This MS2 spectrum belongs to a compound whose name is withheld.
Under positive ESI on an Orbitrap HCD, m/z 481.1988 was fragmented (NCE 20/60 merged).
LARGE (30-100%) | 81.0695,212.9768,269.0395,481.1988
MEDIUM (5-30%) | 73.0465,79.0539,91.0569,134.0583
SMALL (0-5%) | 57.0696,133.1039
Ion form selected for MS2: [M+H]+. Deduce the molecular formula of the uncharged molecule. C22H37BrN4OSi. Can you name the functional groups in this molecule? aniline nitrogen, pyrimidine, aryl bromide. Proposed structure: n1c(NCCCC)ncc2c(Br)cn(C3CCC(O[Si](C)(C)C(C)(C)C)CC3)c12.
